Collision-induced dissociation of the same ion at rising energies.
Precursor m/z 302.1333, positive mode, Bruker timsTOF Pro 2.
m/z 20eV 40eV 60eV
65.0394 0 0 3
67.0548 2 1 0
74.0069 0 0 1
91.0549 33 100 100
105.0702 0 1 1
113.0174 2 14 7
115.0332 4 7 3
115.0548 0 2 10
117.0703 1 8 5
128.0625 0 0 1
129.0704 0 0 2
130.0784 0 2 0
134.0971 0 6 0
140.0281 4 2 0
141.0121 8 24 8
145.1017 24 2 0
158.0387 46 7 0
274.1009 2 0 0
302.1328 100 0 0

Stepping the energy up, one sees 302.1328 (C16H20N3OS+) lose its lead to 91.0549 (C7H7+).
Question: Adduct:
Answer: [M+H]+
Question: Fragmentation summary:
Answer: 158.0387 C5H8N3OS+, 145.1017 C11H13+, 141.0121 C5H5N2OS+, 113.0174 C4H5N2S+, 91.0549 C7H7+
Question: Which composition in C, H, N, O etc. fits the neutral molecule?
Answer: C16H19N3OS
Question: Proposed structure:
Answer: C1CCC1(CNC(=O)Cc1nnc(C)s1)c1ccccc1
